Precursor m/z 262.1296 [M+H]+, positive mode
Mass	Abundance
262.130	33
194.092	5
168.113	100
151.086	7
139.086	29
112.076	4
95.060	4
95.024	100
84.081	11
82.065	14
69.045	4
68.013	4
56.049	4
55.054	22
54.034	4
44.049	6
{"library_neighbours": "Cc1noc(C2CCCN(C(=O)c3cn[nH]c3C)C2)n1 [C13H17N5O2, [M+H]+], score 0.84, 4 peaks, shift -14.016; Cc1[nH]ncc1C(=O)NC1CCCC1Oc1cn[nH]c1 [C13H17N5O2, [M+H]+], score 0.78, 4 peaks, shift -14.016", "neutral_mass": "261.1226", "formula": "C12H15N5O2", "precursor_ion": "C12H16N5O2+", "fragments": "168.113 C8H14N3O+; 139.086 C7H11N2O+; 95.024 C4H3N2O+", "smiles": "Cc1noc(C2CCCN(C(=O)c3cn[nH]c3)C2)n1", "instrument": "Orbitrap ID-X, MSn scans merged into one pseudo-MS2", "collision_energy": "stepped or merged NCE 20/30/40/60"}
